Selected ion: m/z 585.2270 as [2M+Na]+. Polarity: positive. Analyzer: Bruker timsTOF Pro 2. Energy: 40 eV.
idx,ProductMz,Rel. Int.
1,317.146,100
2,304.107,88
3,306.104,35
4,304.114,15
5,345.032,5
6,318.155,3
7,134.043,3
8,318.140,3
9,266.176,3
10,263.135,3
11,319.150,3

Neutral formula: C15H20ClNO2.
